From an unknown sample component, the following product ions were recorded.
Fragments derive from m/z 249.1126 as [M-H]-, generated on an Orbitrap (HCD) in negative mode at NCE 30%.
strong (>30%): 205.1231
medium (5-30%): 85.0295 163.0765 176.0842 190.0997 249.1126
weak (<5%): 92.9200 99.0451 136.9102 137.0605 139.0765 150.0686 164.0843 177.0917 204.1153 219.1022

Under [M-H]-, neutral M equals 249.1126 + 1.0073 = 250.1199 Da.
How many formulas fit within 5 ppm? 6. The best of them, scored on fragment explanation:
C9H19ClN4O2 +0.9 ppm, 98%
C8H19N4O3P +1.6 ppm, 99%
C12H20F2OS -1.7 ppm, 1%
C14H18O4 -2.5 ppm, 99%
C7H15FN6O3 +3.6 ppm, 36%
Rather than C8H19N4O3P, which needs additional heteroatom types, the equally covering C14H18O4 is selected (-2.5 ppm, RDBE 6).
The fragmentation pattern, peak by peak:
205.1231 C13H17O2-, loss of carbon dioxide (CO2)
190.0997 C12H14O2-, loss of C2H3O2
176.0842 C11H12O2-, loss of C3H5O2
163.0765 C10H11O2-, loss of C4H6O2
85.0295 C4H5O2-, loss of C10H12O2
Structural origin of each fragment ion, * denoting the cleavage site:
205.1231 *C1(C)CCc2c(C)c(O)c(C)c(C)c2O1
176.0842 *CCc1c(C)c(O)c(C)c(C)c1O*
163.0765 *Cc1c(C)c(O)c(C)c(C)c1O*
85.0295 *CC(*)(C)C(=O)O
Compound: Trolox. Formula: C14H18O4. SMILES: Oc1c(C)c(C)c2c(c1C)CCC(C)(C(=O)O)O2.
What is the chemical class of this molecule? 1-benzopyrans
